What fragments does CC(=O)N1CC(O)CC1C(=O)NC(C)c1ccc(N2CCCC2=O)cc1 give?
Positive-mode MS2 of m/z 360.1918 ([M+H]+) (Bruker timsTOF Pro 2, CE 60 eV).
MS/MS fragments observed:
**intense (30-100%)** 120.0817 [C8H10N+] 132.0815 [C9H10N+] 188.1076 [C12H14NO+]
**moderate (5-30%)** 86.0610 [C4H8NO+] 118.0665 [C8H8N+] 133.0887 [C9H11N+] 144.0817 [C10H10N+] 145.0889 [C10H11N+] 158.0969 [C11H12N+] 160.0764 [C10H10NO+] 160.1126 [C11H14N+] 170.0971 [C12H12N+]
